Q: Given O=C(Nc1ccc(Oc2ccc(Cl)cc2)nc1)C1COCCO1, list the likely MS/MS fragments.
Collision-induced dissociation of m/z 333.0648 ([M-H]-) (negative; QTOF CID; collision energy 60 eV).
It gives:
s (above 30% of base peak) at m/z 108.0331,135.0203.
m (5-30%) at m/z 126.9952.
w (below 5%) at m/z 72.9926,101.0255,107.0257,134.0121,149.0065,176.0286,219.0361.
CCS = 185.4
